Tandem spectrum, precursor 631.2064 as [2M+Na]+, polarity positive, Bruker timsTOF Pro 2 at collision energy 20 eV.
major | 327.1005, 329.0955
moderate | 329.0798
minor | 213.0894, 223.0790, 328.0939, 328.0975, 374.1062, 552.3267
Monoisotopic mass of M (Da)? 304.1091
What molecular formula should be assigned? C15H17ClN4O
Structural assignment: n1c(C2CCCN2C(=O)Cc2ccc(Cl)cc2)n[nH]c1C
Common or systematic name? 2-(4-chlorophenyl)-1-[(2S)-2-(5-methyl-1H-1,2,4-triazol-3-yl)pyrrolidin-1-yl]ethan-1-one
